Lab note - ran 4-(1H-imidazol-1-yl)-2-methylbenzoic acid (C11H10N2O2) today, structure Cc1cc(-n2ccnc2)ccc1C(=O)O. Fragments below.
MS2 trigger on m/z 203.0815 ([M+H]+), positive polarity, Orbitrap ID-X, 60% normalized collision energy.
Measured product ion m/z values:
117.057 100
118.065 31
105.070 16
79.054 12 C6H7+
130.065 12
95.049 10 C6H7O+
159.092 10 C10H11N2+
91.054 9 C7H7+
